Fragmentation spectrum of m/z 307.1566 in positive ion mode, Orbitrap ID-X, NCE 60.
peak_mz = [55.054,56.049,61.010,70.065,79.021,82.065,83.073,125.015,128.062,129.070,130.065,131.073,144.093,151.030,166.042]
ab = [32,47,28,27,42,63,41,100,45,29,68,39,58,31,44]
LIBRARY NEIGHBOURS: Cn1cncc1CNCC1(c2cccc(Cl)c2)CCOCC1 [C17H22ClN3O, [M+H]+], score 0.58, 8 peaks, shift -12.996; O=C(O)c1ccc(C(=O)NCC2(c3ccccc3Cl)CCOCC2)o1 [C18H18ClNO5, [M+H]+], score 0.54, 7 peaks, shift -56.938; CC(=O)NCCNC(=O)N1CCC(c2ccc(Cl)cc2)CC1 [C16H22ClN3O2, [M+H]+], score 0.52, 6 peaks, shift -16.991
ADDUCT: [M+H-H2O]+
CANDIDATE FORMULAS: C15H21FN4O3 (+0.4 ppm), C16H25N2O3P (-1.2 ppm), C17H25ClN2O2 (-1.8 ppm), C10H22ClFN8O (+3.0 ppm); 16 CHNOPSFCl formulas within 5 ppm
FORMULA: C17H25ClN2O2
FRAGMENTS: 144.093 C11H12+; 125.015 C7H6Cl+; 82.065 C5H8N+
RDBE: 6
SMILES: CC(C)CNC(=O)N1CCC(C(O)c2ccc(Cl)cc2)CC1
